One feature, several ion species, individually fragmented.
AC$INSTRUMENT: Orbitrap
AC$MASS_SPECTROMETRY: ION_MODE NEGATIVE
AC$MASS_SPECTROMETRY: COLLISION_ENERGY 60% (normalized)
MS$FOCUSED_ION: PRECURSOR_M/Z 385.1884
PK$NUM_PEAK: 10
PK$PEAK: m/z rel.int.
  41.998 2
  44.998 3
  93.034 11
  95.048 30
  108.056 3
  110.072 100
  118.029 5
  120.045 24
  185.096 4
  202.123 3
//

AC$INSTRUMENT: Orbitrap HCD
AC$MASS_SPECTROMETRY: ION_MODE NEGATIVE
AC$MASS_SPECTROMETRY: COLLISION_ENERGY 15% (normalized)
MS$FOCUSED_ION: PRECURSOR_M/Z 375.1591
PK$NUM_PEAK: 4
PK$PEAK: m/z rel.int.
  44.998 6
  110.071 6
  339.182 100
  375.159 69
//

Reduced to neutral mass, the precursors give 340.1902 from 385.1884 as [M+HCOO]-; 340.1897 from 375.1591 as [M+Cl]-.
{"formula": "C19H24N4O2", "fragments": "from the [M+Cl]- precursor, 339.182 C19H23N4O2-", "smiles": "Cc1cc(NC(=O)NC2CC3(CCCC3)Oc3ccccc32)n(C)n1"}
